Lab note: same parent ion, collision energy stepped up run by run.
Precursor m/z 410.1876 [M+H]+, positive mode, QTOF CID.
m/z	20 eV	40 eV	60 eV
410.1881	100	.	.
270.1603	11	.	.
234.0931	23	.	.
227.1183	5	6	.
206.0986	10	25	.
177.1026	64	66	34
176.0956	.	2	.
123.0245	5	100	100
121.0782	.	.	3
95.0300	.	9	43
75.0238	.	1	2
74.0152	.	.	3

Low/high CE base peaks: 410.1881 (C23H25FN3O3+) / 123.0245 (C7H4FO+).
{"formula": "C23H24FN3O3", "smiles": "O=C(Nc1ccc(N2CCCC2=O)cc1)C1CCN(C(=O)c2ccc(F)cc2)CC1", "name": "1-(4-fluorobenzoyl)-N-[4-(2-oxopyrrolidin-1-yl)phenyl]piperidine-4-carboxamide"}
